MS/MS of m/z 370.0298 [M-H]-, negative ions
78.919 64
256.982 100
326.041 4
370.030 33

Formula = C15H18BrNO5
Fragments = 326.041 C14H17BrNO3-; 78.919 Br-
Rdbe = 7
Smiles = CC(C)Oc1cc(Br)cc(C(=O)N2CCOCC2C(=O)O)c1
Instrument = Bruker timsTOF Pro 2
Collision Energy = 20/40/60 eV combined
Ccs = 178.1
